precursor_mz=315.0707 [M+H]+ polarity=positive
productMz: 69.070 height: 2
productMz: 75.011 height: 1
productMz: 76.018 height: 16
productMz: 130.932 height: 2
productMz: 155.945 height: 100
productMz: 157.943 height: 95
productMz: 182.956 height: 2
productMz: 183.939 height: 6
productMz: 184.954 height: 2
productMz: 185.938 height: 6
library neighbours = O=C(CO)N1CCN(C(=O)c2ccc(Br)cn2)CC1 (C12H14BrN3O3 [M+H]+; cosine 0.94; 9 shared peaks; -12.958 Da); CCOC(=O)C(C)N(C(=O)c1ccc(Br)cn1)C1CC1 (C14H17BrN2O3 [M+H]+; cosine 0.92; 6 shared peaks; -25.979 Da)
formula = C13H19BrN2O2
fragments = 183.939 C6H3BrNO+, 155.945 C5H3BrN+, 76.018 C5H2N+
smiles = CC(C)(C)C(CCO)NC(=O)c1ccc(Br)cn1
name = 5-bromo-N-(1-hydroxy-4,4-dimethylpentan-3-yl)pyridine-2-carboxamide
instrument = Bruker timsTOF Pro 2
collision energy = 60 eV
ccs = 164.2
